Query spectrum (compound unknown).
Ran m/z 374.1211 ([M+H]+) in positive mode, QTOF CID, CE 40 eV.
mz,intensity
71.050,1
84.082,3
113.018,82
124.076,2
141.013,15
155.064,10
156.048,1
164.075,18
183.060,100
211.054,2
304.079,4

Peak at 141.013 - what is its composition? C5H5N2OS+. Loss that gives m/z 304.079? C4H6O. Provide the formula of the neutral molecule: C15H23N3O4S2. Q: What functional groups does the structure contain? amide, thiazole. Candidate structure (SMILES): CCN(C(=O)Cc1csc(NC(=O)C(C)C)n1)C1CCS(=O)(=O)C1. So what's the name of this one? N-(4-{[(1,1-dioxo-1lambda6-thiolan-3-yl)(ethyl)carbamoyl]methyl}-1,3-thiazol-2-yl)-2-methylpropanamide.
